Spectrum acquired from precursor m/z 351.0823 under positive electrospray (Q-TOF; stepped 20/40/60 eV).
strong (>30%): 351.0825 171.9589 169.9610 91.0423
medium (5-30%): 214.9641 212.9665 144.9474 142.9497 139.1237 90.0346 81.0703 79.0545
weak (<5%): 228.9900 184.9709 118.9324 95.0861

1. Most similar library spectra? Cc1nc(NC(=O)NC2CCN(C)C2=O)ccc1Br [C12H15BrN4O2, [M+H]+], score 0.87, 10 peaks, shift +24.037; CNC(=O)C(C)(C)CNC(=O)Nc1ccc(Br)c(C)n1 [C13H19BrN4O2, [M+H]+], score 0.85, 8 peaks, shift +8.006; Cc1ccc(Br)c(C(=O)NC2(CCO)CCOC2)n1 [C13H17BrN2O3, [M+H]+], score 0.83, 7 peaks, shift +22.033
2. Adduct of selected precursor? [M+H]+
3. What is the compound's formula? C15H19BrN4O
4. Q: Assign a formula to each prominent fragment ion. 169.9610 C6H5BrN+; 91.0423 C6H5N+; 90.0346 C6H4N+
5. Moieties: pyridine, aryl bromide
6. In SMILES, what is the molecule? Brc1cncc(CNc2nnc(CC3CCCCC3)o2)c1
